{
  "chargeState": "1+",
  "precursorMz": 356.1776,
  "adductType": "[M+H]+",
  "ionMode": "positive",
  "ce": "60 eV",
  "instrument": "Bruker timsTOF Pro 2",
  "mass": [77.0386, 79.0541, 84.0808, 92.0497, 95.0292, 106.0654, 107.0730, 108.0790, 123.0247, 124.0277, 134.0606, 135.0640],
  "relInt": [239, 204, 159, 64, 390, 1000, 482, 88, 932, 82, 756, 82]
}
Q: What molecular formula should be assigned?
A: C20H22FN3O2
Q: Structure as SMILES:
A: O=C(Cc1ccc(C)nc1)N1CCC(NC(=O)c2ccccc2F)CC1
